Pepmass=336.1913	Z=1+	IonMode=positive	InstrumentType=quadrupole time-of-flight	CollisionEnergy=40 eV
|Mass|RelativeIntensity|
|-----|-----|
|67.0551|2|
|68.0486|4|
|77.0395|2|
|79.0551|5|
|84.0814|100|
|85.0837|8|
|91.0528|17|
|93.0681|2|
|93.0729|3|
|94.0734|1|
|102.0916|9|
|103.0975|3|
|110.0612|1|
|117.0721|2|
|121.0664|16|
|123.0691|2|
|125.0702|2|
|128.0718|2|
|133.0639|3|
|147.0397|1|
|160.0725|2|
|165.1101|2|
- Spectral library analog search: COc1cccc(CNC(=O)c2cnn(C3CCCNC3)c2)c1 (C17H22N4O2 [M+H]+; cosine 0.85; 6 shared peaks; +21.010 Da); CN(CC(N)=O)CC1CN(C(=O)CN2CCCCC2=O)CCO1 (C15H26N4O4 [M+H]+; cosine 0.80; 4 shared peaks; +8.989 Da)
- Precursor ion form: [M+H]+
- Give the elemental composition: C17H25N3O4
- Annotate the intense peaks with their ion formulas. 121.0664 C8H9O+; 102.0916 C5H12NO+; 84.0814 C5H10N+
- Assigned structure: C1CN(C(=O)NCc2cccc(OCC(=O)N(C)C)c2)CC1(C)O
